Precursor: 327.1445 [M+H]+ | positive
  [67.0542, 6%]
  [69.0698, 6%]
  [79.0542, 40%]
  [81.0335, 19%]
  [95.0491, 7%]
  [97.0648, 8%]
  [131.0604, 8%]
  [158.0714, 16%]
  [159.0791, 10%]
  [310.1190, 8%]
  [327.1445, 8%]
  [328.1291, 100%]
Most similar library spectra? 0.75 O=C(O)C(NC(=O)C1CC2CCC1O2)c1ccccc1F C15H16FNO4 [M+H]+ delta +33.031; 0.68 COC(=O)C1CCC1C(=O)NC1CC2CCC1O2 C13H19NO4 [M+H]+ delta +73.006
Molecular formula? C17H18N4O3
What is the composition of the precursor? C17H19N4O3+
Fragment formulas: 310.1190 C17H16N3O3+, 159.0791 C9H9N3+, 158.0714 C9H8N3+, 81.0335 C5H5O+, 79.0542 C6H7+
double_bond_equivalents: 11
Functional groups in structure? amide; benzene ring; pyrazole
Can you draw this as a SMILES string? C1CC2CC(C(=O)Nc3ccc(-n4ccc(C(N)=O)n4)cc3)C1O2
Instrument: Orbitrap ID-X
Collision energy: NCE 20/60 merged
